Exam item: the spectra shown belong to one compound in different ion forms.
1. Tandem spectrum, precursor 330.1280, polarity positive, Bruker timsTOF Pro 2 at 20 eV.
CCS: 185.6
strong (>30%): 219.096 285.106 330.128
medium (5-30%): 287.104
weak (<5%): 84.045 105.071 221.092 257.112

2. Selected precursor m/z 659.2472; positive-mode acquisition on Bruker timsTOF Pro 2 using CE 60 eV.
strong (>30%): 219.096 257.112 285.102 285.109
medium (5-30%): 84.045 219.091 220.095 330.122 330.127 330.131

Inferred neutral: 329.1207 from 330.1280 as [M+H]+, 329.1200 from 659.2472 as [2M+H]+
Give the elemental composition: C17H19N3O2S. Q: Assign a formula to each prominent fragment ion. from the [2M+H]+ precursor, 257.112 C15H17N2S+, 219.096 C12H15N2S+, 84.045 C4H6NO+. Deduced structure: Cc1ccc(Cc2sc(NC(=O)C3CCC(=O)N3)nc2C)cc1.
